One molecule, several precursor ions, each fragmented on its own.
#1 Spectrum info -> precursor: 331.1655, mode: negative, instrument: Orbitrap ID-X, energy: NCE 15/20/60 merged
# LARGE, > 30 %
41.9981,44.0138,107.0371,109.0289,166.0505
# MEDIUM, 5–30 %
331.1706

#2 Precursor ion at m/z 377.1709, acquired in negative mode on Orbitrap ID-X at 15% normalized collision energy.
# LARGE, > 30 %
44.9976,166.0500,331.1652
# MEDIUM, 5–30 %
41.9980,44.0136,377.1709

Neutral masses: 332.1728 from 331.1655 as [M-H]-; 332.1727 from 377.1709 as [M+HCOO]-.
What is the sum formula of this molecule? C18H24N2O4. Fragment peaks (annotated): from the [M+HCOO]- precursor, 331.1652 C18H23N2O4-, 166.0500 C8H8NO3-, 44.0136 CH2NO-, 41.9980 CNO-. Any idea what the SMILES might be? CCCCOc1ccc(NC(=O)NCCC(O)c2ccoc2)cc1.
